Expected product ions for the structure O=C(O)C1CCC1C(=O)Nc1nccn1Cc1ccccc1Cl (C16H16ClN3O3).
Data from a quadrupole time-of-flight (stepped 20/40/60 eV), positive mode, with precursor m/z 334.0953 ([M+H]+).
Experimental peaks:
89.0395	66	C7H5+
99.0006	36
125.0163	999	C7H6Cl+
208.0661	78
234.0434	72	C11H9ClN3O+
260.0958	57	C14H15ClN3+
288.0909	66	C15H15ClN3O+
316.0851	290	C16H15ClN3O2+
334.0958	575	C16H17ClN3O3+
CCS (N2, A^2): 172.0
